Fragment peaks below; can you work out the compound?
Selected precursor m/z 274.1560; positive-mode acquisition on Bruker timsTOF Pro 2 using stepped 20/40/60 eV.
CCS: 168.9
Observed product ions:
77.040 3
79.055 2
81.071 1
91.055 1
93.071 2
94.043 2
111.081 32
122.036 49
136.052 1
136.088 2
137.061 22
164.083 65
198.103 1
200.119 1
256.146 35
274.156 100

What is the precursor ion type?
[M+H]+
Candidate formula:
C15H19N3O2
Structure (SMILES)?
CCc1cc(C)c(C(=O)Nc2cc3n(n2)CCCC3)o1
Title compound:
5-ethyl-3-methyl-N-{4H,5H,6H,7H-pyrazolo[1,5-a]pyridin-2-yl}furan-2-carboxamide
